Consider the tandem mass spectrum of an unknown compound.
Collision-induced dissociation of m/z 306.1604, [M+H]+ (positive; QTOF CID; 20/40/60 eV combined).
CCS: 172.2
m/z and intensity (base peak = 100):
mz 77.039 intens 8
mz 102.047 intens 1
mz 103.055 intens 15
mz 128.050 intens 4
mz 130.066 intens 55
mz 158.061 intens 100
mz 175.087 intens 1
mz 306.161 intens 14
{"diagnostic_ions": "77.039 = phenyl", "formula": "C19H19N3O", "rdbe": "12", "smiles": "Cn1ccc2c(C(=O)N3CCCC3c3ccccn3)cccc21"}
